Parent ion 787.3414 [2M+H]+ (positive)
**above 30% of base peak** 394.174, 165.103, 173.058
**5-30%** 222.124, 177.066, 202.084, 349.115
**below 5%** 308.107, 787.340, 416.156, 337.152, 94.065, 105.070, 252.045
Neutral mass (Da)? 393.1664
MolecularFormula: C20H22F3N3O2
Total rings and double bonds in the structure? 10
Best-matching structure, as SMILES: CCNC(=O)c1cccc(NC(=O)CNC(c2ccc(C)cc2)C(F)(F)F)c1
Exam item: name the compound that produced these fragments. N-ethyl-3-(2-{[2,2,2-trifluoro-1-(4-methylphenyl)ethyl]amino}acetamido)benzamide
MS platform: Bruker timsTOF Pro 2
CE: 20/40/60 eV combined
Collision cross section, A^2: 280.3
